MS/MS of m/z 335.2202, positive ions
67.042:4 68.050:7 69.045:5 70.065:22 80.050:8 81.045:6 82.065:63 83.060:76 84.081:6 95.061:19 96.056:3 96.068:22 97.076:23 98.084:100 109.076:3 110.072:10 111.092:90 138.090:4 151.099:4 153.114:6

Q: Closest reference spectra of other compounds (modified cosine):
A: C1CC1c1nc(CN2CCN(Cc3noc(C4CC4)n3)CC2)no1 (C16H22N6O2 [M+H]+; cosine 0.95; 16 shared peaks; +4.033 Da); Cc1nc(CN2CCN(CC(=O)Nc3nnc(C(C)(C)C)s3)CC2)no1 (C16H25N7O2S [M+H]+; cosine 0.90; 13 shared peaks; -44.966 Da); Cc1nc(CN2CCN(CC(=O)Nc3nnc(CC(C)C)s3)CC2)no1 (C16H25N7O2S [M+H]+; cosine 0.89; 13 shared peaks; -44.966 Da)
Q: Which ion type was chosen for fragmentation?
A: [M+H]+
Q: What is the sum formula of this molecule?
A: C16H26N6O2
Q: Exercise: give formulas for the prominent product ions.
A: 111.092 C6H11N2+; 98.084 C5H10N2+; 97.076 C5H9N2+; 83.060 C4H7N2+; 82.065 C5H8N+
Q: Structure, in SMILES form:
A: CCCc1nc(CN2CCN(Cc3noc(CCC)n3)CC2)no1
Q: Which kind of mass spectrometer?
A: Bruker timsTOF Pro 2
Q: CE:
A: 60 eV
Q: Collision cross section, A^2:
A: 188.7
